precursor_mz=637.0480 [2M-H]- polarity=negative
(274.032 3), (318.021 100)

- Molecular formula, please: C12H14ClNO5S
- Looking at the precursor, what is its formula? C24H27Cl2N2O10S2-
- Fragmentation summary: 318.021 C12H13ClNO5S-
- Connectivity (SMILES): Cc1ccc(Cl)cc1S(=O)(=O)N1CCOCC1C(=O)O
- MS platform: Bruker timsTOF Pro 2
- Which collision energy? 20 eV
- Collision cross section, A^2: 223.9
